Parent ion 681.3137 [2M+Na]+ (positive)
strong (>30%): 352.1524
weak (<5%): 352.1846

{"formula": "C19H23NO4", "precursor_ion": "C38H46N2NaO8+", "instrument": "Bruker timsTOF Pro 2", "collision_energy": "60 eV", "ccs": "244.3"}
